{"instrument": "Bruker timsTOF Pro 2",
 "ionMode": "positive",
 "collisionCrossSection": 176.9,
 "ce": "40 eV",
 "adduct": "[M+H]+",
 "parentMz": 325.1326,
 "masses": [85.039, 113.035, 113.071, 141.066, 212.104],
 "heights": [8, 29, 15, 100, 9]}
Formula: C14H20N4O3S
Smiles: Cc1csc(C2CN(CCCN3C(=O)CNC3=O)CCO2)n1
